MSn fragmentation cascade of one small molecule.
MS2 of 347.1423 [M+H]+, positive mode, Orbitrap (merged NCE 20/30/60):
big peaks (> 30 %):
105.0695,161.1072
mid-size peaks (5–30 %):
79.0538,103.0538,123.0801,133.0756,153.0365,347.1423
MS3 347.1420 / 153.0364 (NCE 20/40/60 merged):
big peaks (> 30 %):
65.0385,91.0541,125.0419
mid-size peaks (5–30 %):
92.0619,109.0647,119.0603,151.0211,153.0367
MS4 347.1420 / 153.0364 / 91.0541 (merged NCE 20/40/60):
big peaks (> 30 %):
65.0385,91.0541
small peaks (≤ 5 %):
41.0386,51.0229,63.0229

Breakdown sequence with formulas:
C18H23N2O3S+, minus C10H14N2O2 gives C8H9OS+, minus CH2OS gives C7H7+
1. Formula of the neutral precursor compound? C18H22N2O3S
2. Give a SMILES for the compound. Cc1ccc(C)c(S(=O)(=O)NCC(=O)NCCc2ccccc2)c1
